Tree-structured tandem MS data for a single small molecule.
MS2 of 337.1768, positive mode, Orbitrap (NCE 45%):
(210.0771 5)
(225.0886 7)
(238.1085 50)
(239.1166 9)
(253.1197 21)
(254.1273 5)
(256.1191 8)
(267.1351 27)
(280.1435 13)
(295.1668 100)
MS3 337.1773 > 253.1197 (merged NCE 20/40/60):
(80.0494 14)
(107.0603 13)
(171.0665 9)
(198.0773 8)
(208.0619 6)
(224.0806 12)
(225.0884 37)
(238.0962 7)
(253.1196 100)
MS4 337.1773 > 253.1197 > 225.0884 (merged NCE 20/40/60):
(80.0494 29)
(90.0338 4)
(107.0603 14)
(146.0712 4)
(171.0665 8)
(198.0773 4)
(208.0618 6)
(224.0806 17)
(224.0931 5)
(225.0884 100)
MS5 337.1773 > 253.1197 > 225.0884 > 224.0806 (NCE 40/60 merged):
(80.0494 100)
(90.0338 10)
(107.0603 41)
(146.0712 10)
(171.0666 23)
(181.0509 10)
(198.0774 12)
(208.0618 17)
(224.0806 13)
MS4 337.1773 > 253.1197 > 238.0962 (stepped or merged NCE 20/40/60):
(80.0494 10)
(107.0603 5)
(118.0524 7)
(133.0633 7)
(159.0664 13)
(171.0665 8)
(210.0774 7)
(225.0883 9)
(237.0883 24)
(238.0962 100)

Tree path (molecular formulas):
C18H21N6O+ -(C5H8O)-> C13H13N6+ -(C2H4)-> C11H9N6+ -(H)-> C11H8N6+
C18H21N6O+ -(C5H8O)-> C13H13N6+ -(CH3)-> C12H10N6+
1. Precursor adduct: [M+H]+
2. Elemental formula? C18H20N6O
3. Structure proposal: c1nc(Nc2ccc(N(C(C)=O)C3CC3)cc2)c2ncn(CC)c2n1
